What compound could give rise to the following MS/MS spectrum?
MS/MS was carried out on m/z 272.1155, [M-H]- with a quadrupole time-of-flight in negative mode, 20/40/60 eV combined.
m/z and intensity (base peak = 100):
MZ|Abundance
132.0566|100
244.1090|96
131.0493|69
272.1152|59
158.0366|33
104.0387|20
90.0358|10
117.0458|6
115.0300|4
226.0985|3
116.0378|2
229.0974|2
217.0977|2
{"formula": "C13H15N5O2", "smiles": "O=C(Nc1cccc(-n2cnnn2)c1)C1CCOCC1"}
